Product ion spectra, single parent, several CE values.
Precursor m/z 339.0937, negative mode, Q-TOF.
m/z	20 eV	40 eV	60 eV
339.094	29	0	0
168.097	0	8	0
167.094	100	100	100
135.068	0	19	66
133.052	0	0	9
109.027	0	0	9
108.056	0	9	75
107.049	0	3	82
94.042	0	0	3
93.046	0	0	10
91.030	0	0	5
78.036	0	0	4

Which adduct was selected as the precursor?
[M-H]-
Which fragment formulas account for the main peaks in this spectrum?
167.094 C7H11N4O-, 135.068 C6H7N4-, 108.056 C5H6N3-, 93.046 C5H5N2-
Predicted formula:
C14H17FN4O3S
Enter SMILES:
COC1CN(S(=O)(=O)Cc2ccccc2F)CC1c1c[nH]nn1
